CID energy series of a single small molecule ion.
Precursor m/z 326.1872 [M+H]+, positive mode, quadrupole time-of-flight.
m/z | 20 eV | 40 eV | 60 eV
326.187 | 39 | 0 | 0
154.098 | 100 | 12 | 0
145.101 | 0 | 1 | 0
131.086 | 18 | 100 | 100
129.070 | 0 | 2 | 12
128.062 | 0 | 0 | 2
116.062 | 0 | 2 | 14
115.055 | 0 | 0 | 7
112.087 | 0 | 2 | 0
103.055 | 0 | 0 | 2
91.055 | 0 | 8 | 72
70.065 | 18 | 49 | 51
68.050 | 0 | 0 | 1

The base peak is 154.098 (C7H12N3O+) when the collision energy is low and 131.086 (C10H11+) when it is high.
Main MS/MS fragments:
154.098 C7H12N3O+, 131.086 C10H11+, 129.070 C10H9+, 116.062 C9H8+, 91.055 C7H7+, 70.065 C4H8N+
What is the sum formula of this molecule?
C19H23N3O2
Structure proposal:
c12ccccc1CCCC2CC(=O)N1CCCC1c1noc(C)n1
Name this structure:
1-[2-(5-methyl-1,2,4-oxadiazol-3-yl)pyrrolidin-1-yl]-2-(1,2,3,4-tetrahydronaphthalen-1-yl)ethan-1-one
